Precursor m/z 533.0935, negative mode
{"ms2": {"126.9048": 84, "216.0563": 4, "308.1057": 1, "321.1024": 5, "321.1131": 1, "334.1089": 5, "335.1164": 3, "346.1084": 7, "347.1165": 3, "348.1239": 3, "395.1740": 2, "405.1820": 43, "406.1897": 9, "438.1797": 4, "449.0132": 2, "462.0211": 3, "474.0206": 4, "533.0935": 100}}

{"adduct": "[M-H]-", "formula": "C25H23IN6", "smiles": "CN1CCN(c2ccc3nc(-c4ccc5nc(-c6ccccc6I)[nH]c5c4)[nH]c3c2)CC1", "name": "ortho-iodoHoechst 33258", "instrument": "Orbitrap ID-X, MSn scans merged into one pseudo-MS2", "collision_energy": "NCE 20/40/60 merged"}
